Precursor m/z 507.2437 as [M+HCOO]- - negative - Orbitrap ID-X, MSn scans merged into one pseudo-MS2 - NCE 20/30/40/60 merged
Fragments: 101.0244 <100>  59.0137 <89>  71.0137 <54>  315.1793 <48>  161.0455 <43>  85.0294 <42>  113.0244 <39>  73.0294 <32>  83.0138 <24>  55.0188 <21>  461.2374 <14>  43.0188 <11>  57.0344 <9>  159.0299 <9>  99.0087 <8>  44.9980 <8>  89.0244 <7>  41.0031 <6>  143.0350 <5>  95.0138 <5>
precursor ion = C23H39O12-
fragments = 161.0455 C6H9O5-, 101.0244 C4H5O3-, 85.0294 C4H5O2-, 71.0137 C3H3O2-, 59.0137 C2H3O2-
formula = C22H38O10
class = Lipids and lipid-like molecules > Prenol lipids
smiles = CC1OC(OCC2OC(OCC3CCC4CC3C4(C)C)C(O)C(O)C2O)C(O)C(O)C1O
